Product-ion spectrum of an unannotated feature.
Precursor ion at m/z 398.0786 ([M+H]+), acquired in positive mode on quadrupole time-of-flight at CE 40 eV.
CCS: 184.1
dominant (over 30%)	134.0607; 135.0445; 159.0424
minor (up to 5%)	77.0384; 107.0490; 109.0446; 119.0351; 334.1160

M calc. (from [M+H]+): 398.0786 - 1.0073 = 397.0713 Da
Formula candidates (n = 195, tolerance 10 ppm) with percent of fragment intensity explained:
C13H20ClN3O7S +0.7 ppm, 100%
C17H14F3N3O3S +1.3 ppm, 100%
C15H11N9O3S +1.9 ppm, 100%
Coverage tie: C17H14F3N3O3S and C15H11N9O3S. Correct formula C17H14F3N3O3S, mass error +1.3 ppm, RDBE 11.
Product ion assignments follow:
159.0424 C8H6F3+, loss of C9H9N3O3S
109.0446 C7H6F+, loss of C10H9F2N3O3S
Parts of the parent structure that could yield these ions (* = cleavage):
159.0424 *Cc1ccc(C(F)(F)F)cc1
Everything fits COc1ccc(-c2nc(S(=O)(=O)Cc3ccc(C(F)(F)F)cc3)n[nH]2)cc1, a C17H14F3N3O3S molecule.
